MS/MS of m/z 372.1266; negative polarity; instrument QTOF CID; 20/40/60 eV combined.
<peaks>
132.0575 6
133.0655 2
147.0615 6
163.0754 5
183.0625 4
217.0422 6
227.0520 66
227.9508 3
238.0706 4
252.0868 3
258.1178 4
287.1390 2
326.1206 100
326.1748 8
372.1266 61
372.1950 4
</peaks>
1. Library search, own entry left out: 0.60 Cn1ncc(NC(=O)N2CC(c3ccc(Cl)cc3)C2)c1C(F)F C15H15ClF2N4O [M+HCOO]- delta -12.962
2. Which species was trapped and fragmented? [M+HCOO]-
3. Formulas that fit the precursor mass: C16H19F2NO4 (+0.6 ppm), C13H24Cl2FN3O (+1.1 ppm), C13H27Cl2N3S (-5.7 ppm), C14H18F5NO2 (+8.0 ppm); 44 CHNOPSFCl formulas within 10 ppm
4. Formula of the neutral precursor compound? C16H19F2NO4
5. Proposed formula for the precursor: C17H20F2NO6-
6. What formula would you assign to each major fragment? 326.1206 C16H18F2NO4-, 183.0625 C10H9F2O-, 163.0754 C10H11O2-, 147.0615 C10H8F-, 132.0575 C9H8O-
7. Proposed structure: O=C(C1CC1c1ccc(OC(F)F)cc1)N1CC(O)CC(O)C1
